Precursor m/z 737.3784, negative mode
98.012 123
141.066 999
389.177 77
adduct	[M-H]-
formula	C40H50N8O6
class	Organic acids and derivatives > Carboxylic acids and derivatives > Amino acids, peptides, and analogues
smiles	COC(=O)NC(C(=O)N1CCCC1c1ncc(-c2ccc(-c3ccc(-c4cnc(C5CCCN5C(=O)C(NC(=O)OC)C(C)C)[nH]4)cc3)cc2)[nH]1)C(C)C
name	Daclatasvir
instrument	Orbitrap ID-X
collision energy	NCE 60%
